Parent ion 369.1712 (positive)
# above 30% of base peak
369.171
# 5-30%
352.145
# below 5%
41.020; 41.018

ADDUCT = [M+H]+
FORMULA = C23H20N4O
CLASS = Quinoline carboxamides
SMILES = Cc1ccc(Nc2c(C(N)=O)cnc3cc(-c4ccncc4)ccc23)cc1C
NAME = cFMS Receptor Inhibitor II
INSTRUMENT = Orbitrap ID-X
COLLISION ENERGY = NCE 20%
